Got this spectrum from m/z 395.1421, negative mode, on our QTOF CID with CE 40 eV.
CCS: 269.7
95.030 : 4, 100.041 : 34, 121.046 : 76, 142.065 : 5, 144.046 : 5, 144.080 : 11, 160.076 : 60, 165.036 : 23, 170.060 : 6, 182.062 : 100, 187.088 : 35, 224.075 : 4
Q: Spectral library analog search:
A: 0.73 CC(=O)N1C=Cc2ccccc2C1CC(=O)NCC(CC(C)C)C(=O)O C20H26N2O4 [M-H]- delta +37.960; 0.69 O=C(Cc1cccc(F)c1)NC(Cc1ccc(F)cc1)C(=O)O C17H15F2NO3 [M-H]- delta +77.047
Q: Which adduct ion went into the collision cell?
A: [M-H]-
Q: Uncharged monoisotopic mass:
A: 396.1485
Q: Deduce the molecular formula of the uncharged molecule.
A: C22H21FN2O4
Q: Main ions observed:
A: 187.088 C11H11N2O-; 182.062 C9H9FNO2-; 160.076 C10H10NO-; 121.046 C8H6F-; 100.041 C4H6NO2-
Q: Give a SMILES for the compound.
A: CC(=O)N1C=Cc2ccccc2C1CC(=O)NC(CC(=O)O)c1ccc(F)cc1
